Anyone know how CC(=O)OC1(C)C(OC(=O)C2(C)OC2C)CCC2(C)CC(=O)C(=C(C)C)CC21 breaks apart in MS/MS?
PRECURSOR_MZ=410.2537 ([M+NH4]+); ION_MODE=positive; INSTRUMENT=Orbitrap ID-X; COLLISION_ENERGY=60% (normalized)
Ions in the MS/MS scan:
43.0177 | 3.1
55.0541 | 4.0
67.0540 | 15.8
81.0696 | 3.6
91.0540 | 3.2
93.0697 | 7.0
95.0853 | 100.0
105.0697 | 5.6
107.0854 | 4.5
119.0854 | 8.0
123.0803 | 6.0
133.1011 | 6.6
135.0804 | 4.0
147.0805 | 5.7
147.1168 | 2.8
161.0962 | 6.2
